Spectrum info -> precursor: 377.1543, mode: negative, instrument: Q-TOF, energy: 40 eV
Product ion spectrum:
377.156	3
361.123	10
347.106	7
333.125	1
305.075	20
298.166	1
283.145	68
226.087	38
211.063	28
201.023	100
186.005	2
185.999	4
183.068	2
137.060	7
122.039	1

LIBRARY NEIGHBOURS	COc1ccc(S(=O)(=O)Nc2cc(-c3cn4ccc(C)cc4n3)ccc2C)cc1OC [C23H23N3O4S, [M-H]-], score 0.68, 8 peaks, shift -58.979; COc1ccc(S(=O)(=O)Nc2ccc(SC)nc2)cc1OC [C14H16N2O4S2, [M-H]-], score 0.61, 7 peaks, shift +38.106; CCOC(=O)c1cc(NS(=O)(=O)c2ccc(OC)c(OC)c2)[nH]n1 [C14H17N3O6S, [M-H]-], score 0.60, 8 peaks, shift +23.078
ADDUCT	[M-H]-
CANDIDATE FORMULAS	C19H26N2O4S (+0.7 ppm), C17H28FO6P (+2.2 ppm), C11H26Cl2F2N8 (-2.6 ppm), C16H30N2O4S2 (-8.3 ppm), C11H27FN4O7S (+8.3 ppm); 96 CHNOPSFCl formulas within 10 ppm
FORMULA	C19H26N2O4S
PRECURSOR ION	C19H25N2O4S-
FRAGMENTS	361.123 C18H21N2O4S-, 347.106 C17H19N2O4S-, 201.023 C8H9O4S-, 185.999 C7H6O4S-, 137.060 C8H9O2-
GROUPS	methoxy, tertiary amine, aniline nitrogen, sulfonamide, benzene ring
SMILES	c1(S(=O)(=O)Nc2ccc(CN(CC)CC)cc2)ccc(OC)c(OC)c1
